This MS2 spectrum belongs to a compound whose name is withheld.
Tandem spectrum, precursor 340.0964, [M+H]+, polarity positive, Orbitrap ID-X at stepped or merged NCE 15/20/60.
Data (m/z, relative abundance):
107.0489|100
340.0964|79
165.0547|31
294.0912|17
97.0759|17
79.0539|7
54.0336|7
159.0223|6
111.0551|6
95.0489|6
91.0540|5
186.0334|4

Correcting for [M+H]+, the parent compound comes out at 340.0964 - 1.0073 = 339.0891 Da.
Accurate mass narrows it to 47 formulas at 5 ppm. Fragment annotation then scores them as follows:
C12H11F2N7O3 -0.1 ppm, 100%
C14H17N3O5S +0.7 ppm, 100%
C12H19F2N3O2S2 +1.3 ppm, 100%
C9H12F3N7O4 -3.4 ppm, 100%
The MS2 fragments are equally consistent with C14H17N3O5S and with C12H11F2N7O3; C14H17N3O5S is the formula (+0.7 ppm, RDBE 8).
Explained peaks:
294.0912 C13H16N3O3S+, loss of formic acid (or H2O + CO) (CH2O2)
186.0334 C6H8N3O2S+, loss of C8H10O3
165.0547 C9H9O3+, loss of C5H9N3O2S
159.0223 C5H7N2O2S+, loss of C9H11NO3
107.0489 C7H7O+, loss of C7H11N3O4S
97.0759 C5H9N2+, loss of C9H9NO5S
95.0489 C6H7O+, loss of C8H11N3O4S
91.0540 C7H7+, loss of C7H11N3O5S; benzyl/tropylium
79.0539 C6H7+, loss of C8H11N3O5S
In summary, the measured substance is c1nn(C)c(S(=O)(=O)NCc2cccc(OCC(=O)O)c2)c1C, of composition C14H17N3O5S.
